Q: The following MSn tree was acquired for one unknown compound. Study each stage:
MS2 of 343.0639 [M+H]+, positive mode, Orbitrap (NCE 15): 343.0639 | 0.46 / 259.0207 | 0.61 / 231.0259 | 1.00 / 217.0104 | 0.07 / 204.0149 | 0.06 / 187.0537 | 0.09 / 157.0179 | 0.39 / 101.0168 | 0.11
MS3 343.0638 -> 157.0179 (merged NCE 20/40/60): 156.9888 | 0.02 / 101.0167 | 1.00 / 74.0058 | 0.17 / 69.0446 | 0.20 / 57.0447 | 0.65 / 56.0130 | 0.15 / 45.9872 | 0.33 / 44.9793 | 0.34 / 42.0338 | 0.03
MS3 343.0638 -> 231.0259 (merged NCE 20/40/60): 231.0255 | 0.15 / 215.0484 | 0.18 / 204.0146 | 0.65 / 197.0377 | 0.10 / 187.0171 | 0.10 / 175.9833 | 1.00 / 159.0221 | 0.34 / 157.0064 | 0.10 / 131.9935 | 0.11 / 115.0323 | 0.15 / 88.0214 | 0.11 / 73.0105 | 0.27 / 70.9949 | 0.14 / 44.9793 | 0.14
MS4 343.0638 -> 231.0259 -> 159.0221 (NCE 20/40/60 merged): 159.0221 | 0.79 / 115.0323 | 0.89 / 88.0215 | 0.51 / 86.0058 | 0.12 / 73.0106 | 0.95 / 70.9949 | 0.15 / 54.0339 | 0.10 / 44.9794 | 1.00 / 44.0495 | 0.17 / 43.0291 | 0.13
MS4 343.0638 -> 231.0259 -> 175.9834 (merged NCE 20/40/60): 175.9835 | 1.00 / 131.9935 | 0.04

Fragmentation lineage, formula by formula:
C11H15N6O3S2+ -(C7H10N2O2S)-> C4H5N4OS+
C11H15N6O3S2+ -(C3H4N4O)-> C8H11N2O2S2+ -(C3H4S)-> C5H7N2O2S+
C11H15N6O3S2+ -(C3H4N4O)-> C8H11N2O2S2+ -(C3H5N)-> C5H6NO2S2+
Chemical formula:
C11H14N6O3S2
Structure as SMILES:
CCOC(=O)c1sc(NC(=O)CSc2nnnn2C)nc1C
